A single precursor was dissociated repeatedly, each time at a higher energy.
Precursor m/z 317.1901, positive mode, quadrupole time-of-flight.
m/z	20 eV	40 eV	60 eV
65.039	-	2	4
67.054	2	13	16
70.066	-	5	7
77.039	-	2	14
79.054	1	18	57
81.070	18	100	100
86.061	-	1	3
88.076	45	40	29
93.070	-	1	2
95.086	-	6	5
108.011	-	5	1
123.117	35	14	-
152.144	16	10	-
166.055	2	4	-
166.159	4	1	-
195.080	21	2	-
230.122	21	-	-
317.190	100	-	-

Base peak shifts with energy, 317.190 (C15H29N2O3S+) first, then 81.070 (C6H9+) at the top of the ramp.
Question: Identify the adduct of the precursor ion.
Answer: [M+H]+
Question: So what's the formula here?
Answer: C15H28N2O3S
Question: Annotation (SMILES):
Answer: O=S(=O)(CCNC1CCCC(C2CC2)C1)N1CCOCC1
